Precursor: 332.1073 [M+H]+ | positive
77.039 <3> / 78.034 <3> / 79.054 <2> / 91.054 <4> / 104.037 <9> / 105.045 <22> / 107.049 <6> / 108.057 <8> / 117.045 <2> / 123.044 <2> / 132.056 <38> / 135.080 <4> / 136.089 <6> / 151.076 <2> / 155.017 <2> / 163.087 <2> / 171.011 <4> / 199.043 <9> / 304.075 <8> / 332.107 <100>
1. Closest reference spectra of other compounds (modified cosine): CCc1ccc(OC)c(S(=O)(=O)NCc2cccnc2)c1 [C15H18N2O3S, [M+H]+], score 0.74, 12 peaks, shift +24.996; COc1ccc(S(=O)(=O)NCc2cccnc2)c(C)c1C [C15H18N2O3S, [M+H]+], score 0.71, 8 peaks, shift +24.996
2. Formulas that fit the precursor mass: C24H13NO (+0.9 ppm), C10H16F3N3O6 (+2.7 ppm), C16H17N3O3S (+2.9 ppm); 66 CHNOPSFCl formulas within 10 ppm
3. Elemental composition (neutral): C16H17N3O3S
4. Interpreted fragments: 304.075 C14H14N3O3S+, 199.043 C9H11O3S+, 132.056 C7H6N3+, 105.045 C6H5N2+, 104.037 C6H4N2+
5. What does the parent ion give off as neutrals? C2H4 (ethylene) to 304.075
6. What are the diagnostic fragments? 77.039 = phenyl
7. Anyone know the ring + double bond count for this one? 10
8. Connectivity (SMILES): c1(C#N)cncc(CNS(=O)(=O)c2ccc(OCC)c(C)c2)c1
9. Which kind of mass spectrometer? Bruker timsTOF Pro 2
10. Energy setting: stepped 20/40/60 eV
11. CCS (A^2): 189.4
